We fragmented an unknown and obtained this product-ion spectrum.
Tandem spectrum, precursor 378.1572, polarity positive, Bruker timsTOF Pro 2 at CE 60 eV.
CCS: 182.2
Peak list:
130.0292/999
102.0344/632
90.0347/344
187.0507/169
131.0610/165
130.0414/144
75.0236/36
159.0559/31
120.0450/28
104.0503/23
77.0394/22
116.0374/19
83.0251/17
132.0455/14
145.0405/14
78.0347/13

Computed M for [M+H]+: 378.1572 - 1.0073 = 377.1499
Of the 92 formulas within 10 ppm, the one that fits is C20H19N5O3 (+3.0 ppm, RDBE 14).
Fragment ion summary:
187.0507 C10H7N2O2+, loss of C10H13N3O
159.0559 C9H7N2O+, loss of C11H13N3O2
131.0610 C8H7N2+, loss of C12H13N3O3
130.0292 C8H4NO+, loss of C12H16N4O2
102.0344 C7H4N+, loss of C13H16N4O3
90.0347 C6H4N+, loss of C14H16N4O3
75.0236 C6H3+, loss of C14H17N5O3
Cleavage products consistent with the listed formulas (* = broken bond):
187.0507 *C(=O)c1ccccc1-c1nc(C)no1
159.0559 *c1ccccc1-c1nc(C)no1
75.0236 *c1ccccc1*
Note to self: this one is Cc1noc(-c2ccccc2C(=O)N2CCN(C(=O)c3ccccn3)CC2)n1, C20H19N5O3.
Other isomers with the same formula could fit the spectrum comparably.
